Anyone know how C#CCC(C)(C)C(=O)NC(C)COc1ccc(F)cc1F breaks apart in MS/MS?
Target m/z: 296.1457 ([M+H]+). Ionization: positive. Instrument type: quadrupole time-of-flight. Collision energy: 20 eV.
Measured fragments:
strong (>30%): 296.146 81.070
medium (5-30%): 126.092 171.062 166.123 79.054 167.130 129.015
weak (<5%): 143.030 109.065 152.108
